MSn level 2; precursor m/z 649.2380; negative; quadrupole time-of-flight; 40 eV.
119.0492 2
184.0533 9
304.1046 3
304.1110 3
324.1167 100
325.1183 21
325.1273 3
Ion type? [2M-H]-. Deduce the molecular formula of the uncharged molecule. C18H16FN3O2. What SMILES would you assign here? CC(NC(=O)c1c[nH]nc1-c1ccccc1F)c1cccc(O)c1.
